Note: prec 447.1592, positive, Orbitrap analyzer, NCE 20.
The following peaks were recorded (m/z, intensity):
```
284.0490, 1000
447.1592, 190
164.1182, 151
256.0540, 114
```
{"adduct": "[M+H]+", "neutral_mass": "446.1525", "precursor_ion": "C23H23N6O2S+", "formula": "C23H22N6O2S", "rdbe": "16", "name": "7-METHYL-5-{2-OXO-2-[4-(PYRIDIN-2-YL)PIPERAZIN-1-YL]ETHYL}-2-PHENYL-4H,5H-[1,3]THIAZOLO[4,5-D]PYRIDAZIN-4-ONE", "smiles": "Cc1nn(CC(=O)N2CCN(c3ccccn3)CC2)c(=O)c2nc(-c3ccccc3)sc12"}
